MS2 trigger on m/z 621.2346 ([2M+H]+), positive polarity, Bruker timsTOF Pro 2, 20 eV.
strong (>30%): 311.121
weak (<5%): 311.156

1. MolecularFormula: C15H16F2N2O3
2. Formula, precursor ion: C30H33F4N4O6+
